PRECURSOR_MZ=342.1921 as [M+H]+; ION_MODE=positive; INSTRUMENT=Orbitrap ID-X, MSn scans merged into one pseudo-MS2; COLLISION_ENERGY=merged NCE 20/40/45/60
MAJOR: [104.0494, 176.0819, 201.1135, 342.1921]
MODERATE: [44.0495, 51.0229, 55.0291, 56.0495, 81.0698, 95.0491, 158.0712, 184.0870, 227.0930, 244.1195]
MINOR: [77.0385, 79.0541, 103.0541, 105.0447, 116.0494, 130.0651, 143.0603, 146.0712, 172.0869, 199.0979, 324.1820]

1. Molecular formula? C18H23N5O2
2. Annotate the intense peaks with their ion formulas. 244.1195 C12H14N5O+, 201.1135 C11H13N4+, 184.0870 C11H10N3+, 158.0712 C9H8N3+, 104.0494 C7H6N+, 81.0698 C6H9+, 56.0495 C3H6N+, 44.0495 C2H6N+
3. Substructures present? alcohol, urea, benzene ring
4. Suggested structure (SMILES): C1CC(NC(=O)N2CCn3c(nnc3-c3ccccc3)C2)CCC1O
